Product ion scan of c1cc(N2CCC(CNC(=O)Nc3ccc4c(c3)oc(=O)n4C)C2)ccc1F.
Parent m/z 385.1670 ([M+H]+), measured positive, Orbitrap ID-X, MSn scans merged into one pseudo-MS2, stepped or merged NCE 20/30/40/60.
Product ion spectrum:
Mass:
55.054 113.040 122.040 123.035 124.056 133.045 135.048 136.056 150.071 161.063 165.066 176.087 178.103 195.129 221.109 385.167
intensity:
14 5 17 5 22 4 3 4 10 9 5 55 33 22 100 4
annotation:
[C4H7+] - [C7H5FN+] - [C7H7FN+] [C9H6F+] [C8H6FN+] [C8H7FN+] [C9H9FN+] [C10H8FN+] [C8H9N2O2+] [C11H11FN+] [C11H13FN+] [C11H16FN2+] [C12H14FN2O+] [C20H22FN4O3+]
